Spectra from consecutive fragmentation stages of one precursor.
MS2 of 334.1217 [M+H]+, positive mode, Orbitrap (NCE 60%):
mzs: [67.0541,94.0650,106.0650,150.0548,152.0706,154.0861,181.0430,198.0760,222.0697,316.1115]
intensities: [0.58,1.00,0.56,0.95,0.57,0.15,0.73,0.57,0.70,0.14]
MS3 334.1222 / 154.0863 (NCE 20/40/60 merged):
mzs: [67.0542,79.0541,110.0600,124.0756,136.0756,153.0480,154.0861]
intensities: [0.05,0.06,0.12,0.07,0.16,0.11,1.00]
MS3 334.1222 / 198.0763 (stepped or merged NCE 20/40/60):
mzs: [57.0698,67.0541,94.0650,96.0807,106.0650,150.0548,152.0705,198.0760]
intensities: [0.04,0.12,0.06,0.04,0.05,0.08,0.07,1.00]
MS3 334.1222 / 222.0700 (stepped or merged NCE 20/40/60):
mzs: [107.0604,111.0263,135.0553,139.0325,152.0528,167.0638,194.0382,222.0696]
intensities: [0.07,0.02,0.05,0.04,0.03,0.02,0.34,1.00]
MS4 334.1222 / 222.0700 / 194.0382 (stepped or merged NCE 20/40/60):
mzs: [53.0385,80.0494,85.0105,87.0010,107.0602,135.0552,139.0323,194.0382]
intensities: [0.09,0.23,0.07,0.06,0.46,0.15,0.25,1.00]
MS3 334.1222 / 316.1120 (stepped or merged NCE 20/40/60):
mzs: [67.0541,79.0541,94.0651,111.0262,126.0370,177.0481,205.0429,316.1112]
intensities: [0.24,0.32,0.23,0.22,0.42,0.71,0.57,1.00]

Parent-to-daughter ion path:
C16H20N3O3S+, minus C8H8N2OS gives C8H12NO2+
C16H20N3O3S+, minus C6H8O2 gives C10H12N3OS+, minus C2H4 gives C8H8N3OS+
C16H20N3O3S+, minus H2O gives C16H18N3O2S+
1. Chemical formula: C16H19N3O3S
2. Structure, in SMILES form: O=C(Nc1nc2c(s1)CCCC2)c1coc(C2CCOCC2)n1
